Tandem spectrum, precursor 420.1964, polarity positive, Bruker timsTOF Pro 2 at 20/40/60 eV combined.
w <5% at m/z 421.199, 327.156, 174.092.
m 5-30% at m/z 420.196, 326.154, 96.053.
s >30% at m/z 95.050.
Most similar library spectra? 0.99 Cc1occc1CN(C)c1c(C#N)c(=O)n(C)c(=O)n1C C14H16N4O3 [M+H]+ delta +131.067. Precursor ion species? [M+H]+. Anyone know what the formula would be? C21H29N3O4S. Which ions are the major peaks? 326.154 C15H24N3O3S+, 95.050 C6H7O+. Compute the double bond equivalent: 9. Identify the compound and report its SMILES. N(C)(C)CCN(Cc1ccc(C)o1)S(=O)(=O)c1ccc2c(c1)CCCN2C(C)=O. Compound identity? 1-acetyl-N-[2-(dimethylamino)ethyl]-N-[(5-methylfuran-2-yl)methyl]-1,2,3,4-tetrahydroquinoline-6-sulfonamide.
